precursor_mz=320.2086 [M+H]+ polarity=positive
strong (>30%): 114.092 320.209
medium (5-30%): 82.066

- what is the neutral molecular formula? C16H25N5O2
- Which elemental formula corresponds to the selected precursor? C16H26N5O2+
- Which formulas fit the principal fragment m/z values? 114.092 C6H12NO+; 82.066 C5H8N+
- What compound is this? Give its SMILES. COC1CC(C(=O)N2CCN(c3ccnc(C)n3)CC2)N(C)C1
- What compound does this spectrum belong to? 4-{4-[(2S,4S)-4-methoxy-1-methylpyrrolidine-2-carbonyl]piperazin-1-yl}-2-methylpyrimidine
- Instrument: Bruker timsTOF Pro 2
- Energy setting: 20 eV
- CCS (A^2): 175.0
